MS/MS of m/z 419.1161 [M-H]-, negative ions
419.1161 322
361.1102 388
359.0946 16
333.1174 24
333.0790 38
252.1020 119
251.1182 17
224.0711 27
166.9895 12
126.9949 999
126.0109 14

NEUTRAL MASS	420.1241
FORMULA	C24H21ClN2O3
FRAGMENTS	361.1102 C22H18ClN2O-; 333.0790 C20H14ClN2O-; 252.1020 C16H14NO2-; 126.9949 C6H4ClO-
SMILES	O=C(COc1ccc(Cl)cc1)Nc1ccc2c(c1)N(C(=O)c1ccccc1)CCC2
INSTRUMENT	Orbitrap ID-X
COLLISION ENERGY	merged NCE 20/30/60
